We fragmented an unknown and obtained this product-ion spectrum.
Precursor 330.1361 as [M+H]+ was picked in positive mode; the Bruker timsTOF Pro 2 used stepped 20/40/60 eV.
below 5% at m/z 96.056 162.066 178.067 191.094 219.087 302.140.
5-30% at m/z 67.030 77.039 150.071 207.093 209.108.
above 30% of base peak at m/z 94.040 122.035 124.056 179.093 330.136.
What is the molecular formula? C16H16FN5O2
What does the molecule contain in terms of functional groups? amide, lactam, benzene ring, aryl fluoride
Structure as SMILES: CN(C(=O)c1nccnc1N)C1CCN(c2ccccc2F)C1=O
Identify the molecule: 3-amino-N-[1-(2-fluorophenyl)-2-oxopyrrolidin-3-yl]-N-methylpyrazine-2-carboxamide
